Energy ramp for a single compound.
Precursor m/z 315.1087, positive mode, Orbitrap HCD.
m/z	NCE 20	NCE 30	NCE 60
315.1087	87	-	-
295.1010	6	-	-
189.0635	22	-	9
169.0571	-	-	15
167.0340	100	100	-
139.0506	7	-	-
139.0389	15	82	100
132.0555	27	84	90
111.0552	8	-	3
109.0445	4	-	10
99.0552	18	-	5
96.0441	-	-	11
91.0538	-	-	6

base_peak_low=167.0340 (C8H7O4+); base_peak_high=139.0389 (C7H7O3+)
Precursor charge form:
[M+H]+
Molecular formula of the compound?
C15H14N4O4
SMILES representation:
Cc1cc(=O)c(OCC(=O)NCc2nnc3ccccn23)co1
